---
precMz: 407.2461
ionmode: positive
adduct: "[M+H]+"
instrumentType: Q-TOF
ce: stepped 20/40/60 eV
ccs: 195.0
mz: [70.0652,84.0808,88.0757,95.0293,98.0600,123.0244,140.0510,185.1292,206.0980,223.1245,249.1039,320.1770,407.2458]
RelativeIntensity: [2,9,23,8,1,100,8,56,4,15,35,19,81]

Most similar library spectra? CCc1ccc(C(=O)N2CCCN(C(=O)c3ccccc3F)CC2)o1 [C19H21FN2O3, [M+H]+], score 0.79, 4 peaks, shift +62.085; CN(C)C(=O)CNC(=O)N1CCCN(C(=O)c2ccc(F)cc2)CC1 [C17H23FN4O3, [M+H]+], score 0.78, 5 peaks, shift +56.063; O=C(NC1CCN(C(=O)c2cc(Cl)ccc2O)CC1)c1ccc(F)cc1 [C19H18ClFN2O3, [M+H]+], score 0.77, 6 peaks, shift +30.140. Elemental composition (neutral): C21H31FN4O3. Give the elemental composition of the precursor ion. C21H32FN4O3+. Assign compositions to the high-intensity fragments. 249.1039 C13H14FN2O2+, 185.1292 C9H17N2O2+, 123.0244 C7H4FO+. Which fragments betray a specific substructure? 84.0808 = tetrahydropyridinium (piperidine type). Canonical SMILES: CC(C)(CNC(=O)N1CCC(NC(=O)c2ccc(F)cc2)CC1)N1CCOCC1.
